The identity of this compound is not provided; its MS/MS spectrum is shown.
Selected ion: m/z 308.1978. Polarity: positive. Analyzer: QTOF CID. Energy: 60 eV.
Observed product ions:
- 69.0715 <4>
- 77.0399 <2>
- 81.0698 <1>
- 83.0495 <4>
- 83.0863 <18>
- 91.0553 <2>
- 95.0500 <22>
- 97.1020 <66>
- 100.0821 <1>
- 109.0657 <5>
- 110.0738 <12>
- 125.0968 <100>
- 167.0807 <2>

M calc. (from [M+H]+): 308.1978 - 1.0073 = 307.1905 Da
Neutral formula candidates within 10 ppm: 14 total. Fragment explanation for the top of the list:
C13H26FN3O4 -0.7 ppm, 99%
C16H25N3O3 +3.0 ppm, 100%
C9H22FN9O2 +8.1 ppm, 100%
C11H23F2N7O -8.8 ppm, 99%
Rather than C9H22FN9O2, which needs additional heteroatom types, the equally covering C16H25N3O3 is selected (+3.0 ppm, RDBE 6).
Taking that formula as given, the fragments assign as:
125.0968 C8H13O+, loss of C8H13N3O2
109.0657 C7H9O+, loss of C9H17N3O2
97.1020 C7H13+, loss of C9H13N3O3
95.0500 C6H7O+, loss of C10H19N3O2
83.0863 C6H11+, loss of C10H15N3O3
83.0495 C5H7O+, loss of C11H19N3O2
69.0715 C5H9+, loss of C11H17N3O3
Likely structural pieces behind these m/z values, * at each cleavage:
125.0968 *C(=O)C1C(C)(C)C1(C)C
97.1020 *C1C(C)(C)C1(C)C
83.0495 *CC1CCOC1*
What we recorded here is 2,2,3,3-tetramethyl-N-{[(2S,3S)-2-(3-methyl-1,2,4-oxadiazol-5-yl)oxolan-3-yl]methyl}cyclopropane-1-carboxamide, with formula C16H25N3O3 and SMILES Cc1noc(C2OCCC2CNC(=O)C2C(C)(C)C2(C)C)n1.
